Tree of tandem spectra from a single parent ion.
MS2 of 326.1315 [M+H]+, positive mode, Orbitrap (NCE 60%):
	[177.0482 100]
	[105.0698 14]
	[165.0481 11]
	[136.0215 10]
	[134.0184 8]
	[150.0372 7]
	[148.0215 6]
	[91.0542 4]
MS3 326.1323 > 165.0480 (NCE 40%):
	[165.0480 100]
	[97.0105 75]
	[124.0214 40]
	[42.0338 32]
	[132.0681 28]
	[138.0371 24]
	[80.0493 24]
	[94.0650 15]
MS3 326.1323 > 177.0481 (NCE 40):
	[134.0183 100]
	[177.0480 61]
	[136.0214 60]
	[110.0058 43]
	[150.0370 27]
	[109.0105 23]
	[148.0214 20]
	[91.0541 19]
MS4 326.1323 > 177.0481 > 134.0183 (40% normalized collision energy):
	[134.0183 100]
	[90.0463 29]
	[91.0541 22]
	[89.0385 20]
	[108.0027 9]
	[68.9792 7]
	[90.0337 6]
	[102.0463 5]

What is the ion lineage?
C18H20N3OS+ -(C10H11NO)-> C8H9N2S+
C18H20N3OS+ -(C9H11NO)-> C9H9N2S+ -(CH3N2)-> C8H6S+
1. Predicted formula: C18H19N3OS
2. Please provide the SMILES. c1ccc(-c2cc(CNC(=O)CCc3ccccc3)n(C)n2)s1
